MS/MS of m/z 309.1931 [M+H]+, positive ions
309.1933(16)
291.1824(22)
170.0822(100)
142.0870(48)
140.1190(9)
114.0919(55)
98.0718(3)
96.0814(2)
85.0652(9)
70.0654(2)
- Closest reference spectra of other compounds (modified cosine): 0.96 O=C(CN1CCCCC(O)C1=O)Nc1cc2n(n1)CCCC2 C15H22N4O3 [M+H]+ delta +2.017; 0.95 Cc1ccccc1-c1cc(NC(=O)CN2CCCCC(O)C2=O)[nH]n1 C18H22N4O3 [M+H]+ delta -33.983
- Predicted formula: C15H24N4O3
- Exercise: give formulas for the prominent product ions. 170.0822 C8H12NO3+; 142.0870 C7H12NO2+; 114.0919 C6H12NO+
- Which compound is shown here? 2-(3-hydroxy-2-oxoazepan-1-yl)-N-[5-methyl-1-(propan-2-yl)-1H-pyrazol-3-yl]acetamide
- Any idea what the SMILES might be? Cc1cc(NC(=O)CN2CCCCC(O)C2=O)nn1C(C)C
- Which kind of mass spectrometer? Bruker timsTOF Pro 2
- Collision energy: 20/40/60 eV combined
- CCS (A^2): 177.3
